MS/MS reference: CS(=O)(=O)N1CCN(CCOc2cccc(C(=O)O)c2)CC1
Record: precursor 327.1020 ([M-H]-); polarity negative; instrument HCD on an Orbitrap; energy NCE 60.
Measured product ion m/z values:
- 63.9623 (94)
- 76.9702 (6)
- 78.9859 (100)
- 92.0268 (2)
- 93.0347 (46)
- 120.0127 (6)
